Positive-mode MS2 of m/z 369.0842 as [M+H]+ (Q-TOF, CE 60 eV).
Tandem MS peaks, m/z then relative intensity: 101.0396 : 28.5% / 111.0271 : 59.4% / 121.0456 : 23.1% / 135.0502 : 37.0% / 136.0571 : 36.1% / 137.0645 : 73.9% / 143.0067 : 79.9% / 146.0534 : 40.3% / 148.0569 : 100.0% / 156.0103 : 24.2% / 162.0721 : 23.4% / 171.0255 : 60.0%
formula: C17H18ClFN2O2S
smiles: O=C(NCCc1cccs1)N1CCOC(c2ccc(F)c(Cl)c2)C1
